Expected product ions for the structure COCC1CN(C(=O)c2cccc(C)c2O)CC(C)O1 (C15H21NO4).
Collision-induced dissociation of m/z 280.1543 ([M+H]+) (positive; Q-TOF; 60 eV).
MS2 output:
# > 30 %
77.039 [C6H5+] 79.055 [C6H7+] 135.044 [C8H7O2+]
# 5–30 %
107.050 [C7H7O+]
